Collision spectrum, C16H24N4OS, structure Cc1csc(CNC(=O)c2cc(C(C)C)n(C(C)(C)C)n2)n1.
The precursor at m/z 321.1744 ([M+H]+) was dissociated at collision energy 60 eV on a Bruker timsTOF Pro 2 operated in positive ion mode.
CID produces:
strong	72.0033 / 112.0222 / 137.0718
medium	68.0500 / 70.9954 / 85.0108 / 94.0531 / 122.0481
